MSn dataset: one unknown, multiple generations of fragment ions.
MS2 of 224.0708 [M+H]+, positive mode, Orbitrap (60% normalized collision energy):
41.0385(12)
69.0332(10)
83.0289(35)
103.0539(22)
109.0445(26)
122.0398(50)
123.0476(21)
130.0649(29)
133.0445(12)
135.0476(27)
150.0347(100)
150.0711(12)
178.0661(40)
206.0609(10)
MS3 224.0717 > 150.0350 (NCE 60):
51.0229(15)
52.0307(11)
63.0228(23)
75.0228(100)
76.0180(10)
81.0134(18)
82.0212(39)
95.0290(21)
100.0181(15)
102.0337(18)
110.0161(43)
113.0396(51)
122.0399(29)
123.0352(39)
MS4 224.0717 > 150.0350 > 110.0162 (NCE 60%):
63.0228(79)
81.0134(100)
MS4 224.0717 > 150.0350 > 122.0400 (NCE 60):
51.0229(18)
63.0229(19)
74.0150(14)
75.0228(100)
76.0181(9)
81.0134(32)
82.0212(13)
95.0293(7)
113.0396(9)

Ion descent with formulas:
C11H11FNO3+ -(C3H6O2)-> C8H5FNO+ -(C2H2N)-> C6H3FO+
C11H11FNO3+ -(C3H6O2)-> C8H5FNO+ -(CO)-> C7H5FN+
Which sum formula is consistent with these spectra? C11H10FNO3
Report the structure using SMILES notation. O=C(O)c1cc(N2CCCC2=O)ccc1F
